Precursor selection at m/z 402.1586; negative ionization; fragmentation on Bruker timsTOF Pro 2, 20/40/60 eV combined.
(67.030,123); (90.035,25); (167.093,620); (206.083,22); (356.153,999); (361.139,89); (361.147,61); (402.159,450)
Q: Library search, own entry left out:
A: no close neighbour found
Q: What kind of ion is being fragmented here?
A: [M+HCOO]-
Q: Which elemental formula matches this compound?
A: C18H20FN5O2
Q: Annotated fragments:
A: 356.153 C18H19FN5O2-, 167.093 C7H11N4O-, 67.030 C3H3N2-
Q: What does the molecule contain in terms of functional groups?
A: urea; benzene ring; imidazole; aryl fluoride
Q: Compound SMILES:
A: O=C(NCCCn1ccnc1)NCCc1coc(-c2ccc(F)cc2)n1
